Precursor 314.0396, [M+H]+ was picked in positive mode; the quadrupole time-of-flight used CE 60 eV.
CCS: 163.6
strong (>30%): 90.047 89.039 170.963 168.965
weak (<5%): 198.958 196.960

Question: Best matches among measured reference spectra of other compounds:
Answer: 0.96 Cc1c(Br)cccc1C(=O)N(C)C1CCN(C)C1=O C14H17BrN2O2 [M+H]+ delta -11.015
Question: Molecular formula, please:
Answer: C13H16BrNO3
Question: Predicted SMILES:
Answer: CCCN(CC(=O)O)C(=O)c1cc(C)cc(Br)c1
